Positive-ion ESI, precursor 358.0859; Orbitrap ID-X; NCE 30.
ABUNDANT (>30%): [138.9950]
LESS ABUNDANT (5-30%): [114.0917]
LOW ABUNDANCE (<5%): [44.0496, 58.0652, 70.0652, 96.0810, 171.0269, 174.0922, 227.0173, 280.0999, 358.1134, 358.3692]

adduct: [M+H]+
formula: C19H16ClNO4
fragments: 174.0922 C11H12NO+; 138.9950 C7H4ClO+
